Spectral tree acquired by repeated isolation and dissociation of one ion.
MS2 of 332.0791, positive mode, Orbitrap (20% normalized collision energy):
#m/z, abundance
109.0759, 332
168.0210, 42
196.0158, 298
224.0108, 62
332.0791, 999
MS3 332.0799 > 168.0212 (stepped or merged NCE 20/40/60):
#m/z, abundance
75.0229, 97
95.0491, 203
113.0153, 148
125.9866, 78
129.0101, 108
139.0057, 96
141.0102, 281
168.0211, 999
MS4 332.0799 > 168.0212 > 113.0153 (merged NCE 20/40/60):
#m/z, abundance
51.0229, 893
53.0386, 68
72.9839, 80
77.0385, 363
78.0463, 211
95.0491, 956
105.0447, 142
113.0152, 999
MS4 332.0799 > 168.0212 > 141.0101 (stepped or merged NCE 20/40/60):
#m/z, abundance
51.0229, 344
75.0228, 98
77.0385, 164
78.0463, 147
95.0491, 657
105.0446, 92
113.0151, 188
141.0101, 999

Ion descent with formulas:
C16H15ClN3O3+ -(C8H8N2O2)-> C8H7ClNO+ -(C2HNO)-> C6H6Cl+
C16H15ClN3O3+ -(C8H8N2O2)-> C8H7ClNO+ -(CHN)-> C7H6ClO+
Q: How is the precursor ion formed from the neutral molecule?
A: [M+H]+
Q: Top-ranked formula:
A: C16H14ClN3O3
Q: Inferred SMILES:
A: Cc1ccncc1NC(=O)CN1C(=O)COc2ccc(Cl)cc21
